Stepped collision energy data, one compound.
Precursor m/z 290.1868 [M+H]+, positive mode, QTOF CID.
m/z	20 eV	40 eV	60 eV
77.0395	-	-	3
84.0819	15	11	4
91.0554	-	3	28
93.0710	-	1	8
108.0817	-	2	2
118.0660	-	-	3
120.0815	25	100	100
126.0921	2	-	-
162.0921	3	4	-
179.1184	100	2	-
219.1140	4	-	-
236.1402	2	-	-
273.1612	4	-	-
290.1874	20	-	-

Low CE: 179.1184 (C10H15N2O+) most intense. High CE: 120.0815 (C8H10N+) most intense.
Determine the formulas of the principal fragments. 179.1184 C10H15N2O+; 120.0815 C8H10N+; 91.0554 C7H7+; 84.0819 C5H10N+
Proposed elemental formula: C16H23N3O2
Elucidated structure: Cc1cccc(N(CCC(N)=O)C(=O)CNCC2CC2)c1
Name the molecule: 3-{2-[(cyclopropylmethyl)amino]-N-(3-methylphenyl)acetamido}propanamide
